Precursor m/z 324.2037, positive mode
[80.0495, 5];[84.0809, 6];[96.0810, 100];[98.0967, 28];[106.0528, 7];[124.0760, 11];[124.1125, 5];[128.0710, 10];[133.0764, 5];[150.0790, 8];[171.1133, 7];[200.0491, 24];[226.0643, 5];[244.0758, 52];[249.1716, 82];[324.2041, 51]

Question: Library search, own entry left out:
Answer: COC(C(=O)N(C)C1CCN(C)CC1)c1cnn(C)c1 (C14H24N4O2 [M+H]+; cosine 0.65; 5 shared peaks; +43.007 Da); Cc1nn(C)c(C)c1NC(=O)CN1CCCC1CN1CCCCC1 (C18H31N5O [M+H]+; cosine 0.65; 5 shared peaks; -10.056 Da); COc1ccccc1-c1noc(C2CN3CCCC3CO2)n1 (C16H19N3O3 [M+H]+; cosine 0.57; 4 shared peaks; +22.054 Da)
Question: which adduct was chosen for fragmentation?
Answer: [M+H]+
Question: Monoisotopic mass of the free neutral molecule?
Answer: 323.1957
Question: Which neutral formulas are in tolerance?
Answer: C12H26FN5O4 (-1.4 ppm), C15H25N5O3 (+2.1 ppm), C13H22FN9 (-5.6 ppm); 15 CHNOPSFCl formulas within 10 ppm
Question: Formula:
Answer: C15H25N5O3
Question: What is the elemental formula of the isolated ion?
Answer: C15H26N5O3+
Question: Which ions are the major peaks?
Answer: 249.1716 C13H21N4O+; 98.0967 C6H12N+; 96.0810 C6H10N+
Question: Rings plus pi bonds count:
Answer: 6
Question: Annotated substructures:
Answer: carboxylic acid, secondary amine, tertiary amine, pyrrolidine, pyrazole
Question: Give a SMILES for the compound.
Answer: CCCn1[nH]ccc1=NC(=O)CN1CCC(C)(NCC(=O)O)C1
Question: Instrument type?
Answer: Bruker timsTOF Pro 2
Question: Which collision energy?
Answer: 20/40/60 eV combined
Question: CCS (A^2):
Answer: 180.5
